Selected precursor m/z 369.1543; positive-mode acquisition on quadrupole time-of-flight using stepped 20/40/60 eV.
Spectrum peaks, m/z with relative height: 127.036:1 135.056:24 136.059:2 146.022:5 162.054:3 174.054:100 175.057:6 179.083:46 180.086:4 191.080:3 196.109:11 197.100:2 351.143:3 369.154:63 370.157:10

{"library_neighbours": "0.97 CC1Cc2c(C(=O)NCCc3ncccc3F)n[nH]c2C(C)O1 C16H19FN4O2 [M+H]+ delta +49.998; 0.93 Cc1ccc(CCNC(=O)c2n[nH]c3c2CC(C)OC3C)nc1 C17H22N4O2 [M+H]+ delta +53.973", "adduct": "[M+H]+", "candidate_formulas": "C17H19F3N4O2 (+2.8 ppm), C15H30ClN2O2PS (+4.4 ppm), C14H23ClF6N2 (+4.4 ppm), C16H23F3O6 (+6.4 ppm), C10H16F4N10O (+6.9 ppm); 86 CHNOPSFCl formulas within 10 ppm", "formula": "C17H19F3N4O2", "rdbe": "9", "smiles": "CC1Cc2c(C(=O)NCCc3ccc(C(F)(F)F)cn3)n[nH]c2C(C)O1"}
